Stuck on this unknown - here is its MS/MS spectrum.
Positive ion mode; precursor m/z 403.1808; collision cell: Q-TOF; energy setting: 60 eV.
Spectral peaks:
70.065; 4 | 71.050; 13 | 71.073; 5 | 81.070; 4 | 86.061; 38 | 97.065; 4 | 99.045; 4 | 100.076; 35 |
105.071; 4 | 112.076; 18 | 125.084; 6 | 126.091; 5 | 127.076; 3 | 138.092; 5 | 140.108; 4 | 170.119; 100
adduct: [M+H]+
formula: C20H26N4O3S
smiles: Cc1ccc(CNC(=O)c2nnc(CN3CCOC4(CCCOC4)C3)s2)cc1
name: 5-({1,8-dioxa-4-azaspiro[5.5]undecan-4-yl}methyl)-N-[(4-methylphenyl)methyl]-1,3,4-thiadiazole-2-carboxamide
